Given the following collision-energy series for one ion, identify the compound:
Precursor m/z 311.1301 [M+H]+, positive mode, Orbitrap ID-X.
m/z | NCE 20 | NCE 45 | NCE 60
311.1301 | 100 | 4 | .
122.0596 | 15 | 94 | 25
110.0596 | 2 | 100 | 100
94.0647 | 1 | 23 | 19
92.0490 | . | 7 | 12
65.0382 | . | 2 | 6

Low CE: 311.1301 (C17H16FN4O+) most intense. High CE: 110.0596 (C6H8NO+) most intense.
{"fragments": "122.0596 C7H8NO+; 110.0596 C6H8NO+; 94.0647 C6H8N+; 92.0490 C6H6N+", "formula": "C17H15FN4O", "smiles": "COc1ncccc1CNc1ncnc(-c2ccccc2)c1F"}
